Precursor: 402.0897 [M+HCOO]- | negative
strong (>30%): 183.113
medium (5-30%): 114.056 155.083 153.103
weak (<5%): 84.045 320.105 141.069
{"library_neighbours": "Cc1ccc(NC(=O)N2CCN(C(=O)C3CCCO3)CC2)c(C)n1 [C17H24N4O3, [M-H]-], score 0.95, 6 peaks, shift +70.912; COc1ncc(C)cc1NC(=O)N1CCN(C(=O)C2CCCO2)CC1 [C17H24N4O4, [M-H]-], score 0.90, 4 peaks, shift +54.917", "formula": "C15H20ClN3O3S", "precursor_ion": "C16H21ClN3O5S-", "smiles": "O=C(NCc1ccc(Cl)s1)N1CCN(C(=O)C2CCCO2)CC1", "instrument": "Bruker timsTOF Pro 2", "collision_energy": "40 eV", "ccs": "197.6"}
